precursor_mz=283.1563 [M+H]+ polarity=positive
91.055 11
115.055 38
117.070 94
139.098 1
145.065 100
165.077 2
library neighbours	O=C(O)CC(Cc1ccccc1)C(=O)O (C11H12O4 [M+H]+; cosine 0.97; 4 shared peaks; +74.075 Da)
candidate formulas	C13H19FN4O2 (-0.6 ppm), C8H20ClFN8 (+2.4 ppm), C16H18N4O (+3.4 ppm); 20 CHNOPSFCl formulas within 10 ppm
formula	C16H18N4O
fragments	145.065 C10H9O+, 117.070 C9H9+, 115.055 C9H7+, 91.055 C7H7+
rdbe	10
smiles	Cn1c(NC(=O)c2cccc3c2CCC3)nnc1C1CC1
instrument	Bruker timsTOF Pro 2
collision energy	40 eV
